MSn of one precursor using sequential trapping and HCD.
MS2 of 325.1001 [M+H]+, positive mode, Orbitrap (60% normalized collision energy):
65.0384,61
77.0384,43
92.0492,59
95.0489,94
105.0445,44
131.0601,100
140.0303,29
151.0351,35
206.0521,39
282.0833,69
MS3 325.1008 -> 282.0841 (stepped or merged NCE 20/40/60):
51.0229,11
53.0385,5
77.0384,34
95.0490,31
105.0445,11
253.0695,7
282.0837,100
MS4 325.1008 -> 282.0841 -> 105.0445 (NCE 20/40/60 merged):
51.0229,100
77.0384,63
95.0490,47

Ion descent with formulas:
C16H11F2N6+ -(HN3)-> C16H10F2N3+
FORMULA: C16H10F2N6
SMILES: Fc1cc(F)cc(-c2[nH]ncc2-c2nnnn2-c2ccccc2)c1
NAME: 5-[5-(3,5-difluorophenyl)-1H-pyrazol-4-yl]-1-phenyl-1H-tetraazole
